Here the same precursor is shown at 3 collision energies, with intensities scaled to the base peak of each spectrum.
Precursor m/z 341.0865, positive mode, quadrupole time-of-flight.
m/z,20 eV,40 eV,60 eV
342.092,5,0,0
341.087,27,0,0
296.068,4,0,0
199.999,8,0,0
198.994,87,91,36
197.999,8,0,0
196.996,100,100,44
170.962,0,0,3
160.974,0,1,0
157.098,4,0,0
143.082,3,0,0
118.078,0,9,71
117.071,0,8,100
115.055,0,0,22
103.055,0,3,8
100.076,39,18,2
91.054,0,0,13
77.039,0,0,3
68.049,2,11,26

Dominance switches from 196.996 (C9H10Br+) to 117.071 (C9H9+) across the collision energy range.
1. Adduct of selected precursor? [M+H]+
2. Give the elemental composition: C15H21BrN2O2
3. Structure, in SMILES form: COC1CNC(C(=O)NCc2c(C)cc(Br)cc2C)C1
4. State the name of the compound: (2S,4S)-N-[(4-bromo-2,6-dimethylphenyl)methyl]-4-methoxypyrrolidine-2-carboxamide
